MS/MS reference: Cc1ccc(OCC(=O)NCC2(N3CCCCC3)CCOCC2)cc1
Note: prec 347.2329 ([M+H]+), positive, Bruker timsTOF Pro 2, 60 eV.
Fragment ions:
69.0698/8 (C5H9+)
77.0386/18 (C6H5+)
79.0540/11 (C6H7+)
86.0965/83 (C5H12N+)
91.0546/100 (C7H7+)
93.0703/23 (C7H9+)
97.0652/31 (C6H9O+)
121.0651/27 (C8H9O+)
Ion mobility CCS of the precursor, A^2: 185.3
